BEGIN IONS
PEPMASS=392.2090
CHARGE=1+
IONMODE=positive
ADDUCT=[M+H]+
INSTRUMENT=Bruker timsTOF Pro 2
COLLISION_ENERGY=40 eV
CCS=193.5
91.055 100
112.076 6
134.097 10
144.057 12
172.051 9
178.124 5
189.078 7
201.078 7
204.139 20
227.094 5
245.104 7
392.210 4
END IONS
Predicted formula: C22H25N5O2. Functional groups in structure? amide; tertiary amine; benzene ring; pyridine; pyrazole. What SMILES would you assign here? O=C(NCC1CN(Cc2ccccc2)CCCO1)c1cc(-n2cccn2)ccn1.
